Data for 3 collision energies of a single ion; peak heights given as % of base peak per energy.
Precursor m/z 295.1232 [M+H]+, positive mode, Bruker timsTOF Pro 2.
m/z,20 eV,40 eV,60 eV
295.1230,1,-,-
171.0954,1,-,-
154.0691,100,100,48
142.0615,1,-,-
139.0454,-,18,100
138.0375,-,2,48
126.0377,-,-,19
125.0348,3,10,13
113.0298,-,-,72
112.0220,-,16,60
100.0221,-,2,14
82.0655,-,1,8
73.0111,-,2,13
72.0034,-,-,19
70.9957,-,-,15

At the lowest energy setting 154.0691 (C8H12NS+) is the base peak; at the highest, 139.0454 (C7H9NS+) is.
1. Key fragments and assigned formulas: 154.0691 C8H12NS+, 139.0454 C7H9NS+, 138.0375 C7H8NS+, 126.0377 C6H8NS+, 125.0348 C5H5N2O2+, 100.0221 C4H6NS+
2. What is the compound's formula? C13H18N4O2S
3. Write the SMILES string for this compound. CCC(C)(NC(=O)Nc1cc(C)on1)c1nc(C)cs1
